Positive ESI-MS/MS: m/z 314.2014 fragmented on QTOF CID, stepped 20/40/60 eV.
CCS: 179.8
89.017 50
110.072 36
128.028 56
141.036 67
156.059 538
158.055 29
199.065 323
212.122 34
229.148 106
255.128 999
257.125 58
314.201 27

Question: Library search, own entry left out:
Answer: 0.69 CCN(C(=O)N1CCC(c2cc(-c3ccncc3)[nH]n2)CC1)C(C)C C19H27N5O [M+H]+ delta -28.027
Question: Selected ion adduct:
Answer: [M+H]+
Question: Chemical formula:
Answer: C14H27N5OS
Question: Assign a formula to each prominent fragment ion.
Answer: 255.128 C11H19N4OS+; 199.065 C7H11N4OS+; 156.059 C6H10N3S+
Question: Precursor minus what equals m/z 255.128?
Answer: C3H9N
Question: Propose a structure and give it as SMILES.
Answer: CSc1nnc(CCCNC(=O)NC(C)C)n1CC(C)C
Question: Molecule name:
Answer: 1-{3-[4-(2-methylpropyl)-5-(methylsulfanyl)-4H-1,2,4-triazol-3-yl]propyl}-3-(propan-2-yl)urea
